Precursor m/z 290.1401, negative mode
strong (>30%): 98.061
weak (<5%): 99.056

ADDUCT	[M-H]-
CANDIDATE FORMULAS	C16H21NO4 (+1.1 ppm), C9H21N7O2S (-1.3 ppm), C17H17N5 (-3.5 ppm); 17 CHNOPSFCl formulas within 10 ppm
FORMULA	C16H21NO4
FRAGMENTS	98.061 C5H8NO-
SMILES	COc1ccccc1CC(CNC(=O)C1CCC1)C(=O)O
INSTRUMENT	Bruker timsTOF Pro 2
COLLISION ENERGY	60 eV
CCS	245.6
